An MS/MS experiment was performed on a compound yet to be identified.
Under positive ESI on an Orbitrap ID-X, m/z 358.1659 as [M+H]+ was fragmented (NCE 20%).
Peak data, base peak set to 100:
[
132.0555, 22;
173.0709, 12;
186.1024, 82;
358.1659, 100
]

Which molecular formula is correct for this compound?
C21H19N5O
Proposed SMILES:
N#Cc1ccnc(N2CCC(n3nc(-c4ccccc4)ccc3=O)CC2)c1
